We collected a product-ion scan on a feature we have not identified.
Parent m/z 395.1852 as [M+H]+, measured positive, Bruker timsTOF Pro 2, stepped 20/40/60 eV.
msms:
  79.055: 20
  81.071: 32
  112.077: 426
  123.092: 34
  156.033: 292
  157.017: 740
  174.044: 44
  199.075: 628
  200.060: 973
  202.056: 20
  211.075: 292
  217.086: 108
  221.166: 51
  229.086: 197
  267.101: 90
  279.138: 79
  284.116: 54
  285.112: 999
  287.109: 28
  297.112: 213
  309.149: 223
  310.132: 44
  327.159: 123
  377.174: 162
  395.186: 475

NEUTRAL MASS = 394.1772
PRECURSOR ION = C19H28ClN4O3+
FRAGMENTS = 285.112 C12H18ClN4O2+, 200.060 C8H11ClN3O+, 157.017 C6H6ClN2O+, 156.033 C6H7ClN3+, 112.077 C6H10NO+
FORMULA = C19H27ClN4O3
RDBE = 8
GROUPS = amide, pyrazole, aryl chloride
SMILES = Cc1c(Cl)c(C(=O)N2CCN(C(=O)C3CC3)C3(CCOCC3)CC2)nn1C
NAME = 10-(4-chloro-1,5-dimethyl-1H-pyrazole-3-carbonyl)-7-cyclopropanecarbonyl-3-oxa-7,10-diazaspiro[5.6]dodecane
